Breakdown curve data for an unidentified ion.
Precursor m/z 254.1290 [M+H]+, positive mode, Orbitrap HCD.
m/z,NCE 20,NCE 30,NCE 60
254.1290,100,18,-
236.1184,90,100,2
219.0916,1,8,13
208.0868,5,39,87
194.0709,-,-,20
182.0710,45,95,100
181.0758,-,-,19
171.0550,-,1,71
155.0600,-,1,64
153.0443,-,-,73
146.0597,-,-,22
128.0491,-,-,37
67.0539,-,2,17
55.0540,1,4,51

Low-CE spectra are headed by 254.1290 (C15H16N3O+); high-CE spectra are headed by 182.0710 (C11H8N3+).
Fragments	236.1184 C15H14N3+, 219.0916 C15H11N2+, 208.0868 C13H10N3+, 194.0709 C12H8N3+, 182.0710 C11H8N3+, 181.0758 C12H9N2+, 155.0600 C10H7N2+, 153.0443 C10H5N2+
Formula	C15H15N3O
Smiles	N#Cc1cc2ccccc2nc1N1CCC(O)CC1
